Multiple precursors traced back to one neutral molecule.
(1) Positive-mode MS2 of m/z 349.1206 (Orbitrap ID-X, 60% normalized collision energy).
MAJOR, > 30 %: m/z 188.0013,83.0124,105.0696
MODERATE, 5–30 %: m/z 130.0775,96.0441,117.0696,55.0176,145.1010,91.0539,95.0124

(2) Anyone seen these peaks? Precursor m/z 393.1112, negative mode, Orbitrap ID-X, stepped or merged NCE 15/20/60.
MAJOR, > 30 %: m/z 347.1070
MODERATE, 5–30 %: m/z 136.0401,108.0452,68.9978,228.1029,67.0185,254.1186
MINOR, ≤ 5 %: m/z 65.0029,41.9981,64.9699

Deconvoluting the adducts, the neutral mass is 348.1133 from 349.1206 as [M+H]+, 348.1130 from 393.1112 as [M+HCOO]-.
Identify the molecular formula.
C17H20N2O4S
Top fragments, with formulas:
from the [M+H]+ precursor, 188.0013 C6H6NO4S+, 130.0775 C10H10+, 117.0696 C9H9+, 105.0696 C8H9+, 96.0441 C5H6NO+
Can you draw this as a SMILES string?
CNS(=O)(=O)c1cc(C(=O)N2CCC(c3ccccc3C)C2)co1
